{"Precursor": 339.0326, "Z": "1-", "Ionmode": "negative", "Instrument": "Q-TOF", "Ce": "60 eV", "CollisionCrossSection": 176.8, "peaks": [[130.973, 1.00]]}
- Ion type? [M-H]-
- Molecule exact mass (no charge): 340.0397
- Candidate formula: C13H13ClN4O3S
- What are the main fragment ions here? 130.973 C5H4ClS-
- Write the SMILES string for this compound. Cc1csc(C(=O)N2Cc3nnc(C)n3CC2C(=O)O)c1Cl
